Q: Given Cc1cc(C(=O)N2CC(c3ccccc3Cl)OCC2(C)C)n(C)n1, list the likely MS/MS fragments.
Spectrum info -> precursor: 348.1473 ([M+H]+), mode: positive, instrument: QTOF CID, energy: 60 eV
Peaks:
strong (>30%): 123.0560 162.0110
medium (5-30%): 81.0456 95.0614 97.0769 102.0470 117.0581 126.0349 127.0423 137.0158 138.0665 145.0528
